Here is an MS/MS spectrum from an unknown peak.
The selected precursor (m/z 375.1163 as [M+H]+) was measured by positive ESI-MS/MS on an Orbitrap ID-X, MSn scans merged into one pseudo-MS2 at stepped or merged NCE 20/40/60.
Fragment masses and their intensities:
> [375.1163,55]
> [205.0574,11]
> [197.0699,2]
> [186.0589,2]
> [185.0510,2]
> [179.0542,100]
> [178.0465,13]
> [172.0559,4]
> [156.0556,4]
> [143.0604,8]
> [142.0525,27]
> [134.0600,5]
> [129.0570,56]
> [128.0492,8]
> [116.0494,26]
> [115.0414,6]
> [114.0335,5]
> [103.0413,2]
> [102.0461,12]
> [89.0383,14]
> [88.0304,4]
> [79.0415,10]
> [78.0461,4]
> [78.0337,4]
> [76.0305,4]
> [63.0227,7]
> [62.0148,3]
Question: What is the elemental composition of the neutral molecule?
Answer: C20H12F2N6
Question: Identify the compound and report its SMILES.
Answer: FC(F)(c1ccc2ncccc2c1)c1nnc2ccc(-c3ccncc3)nn12
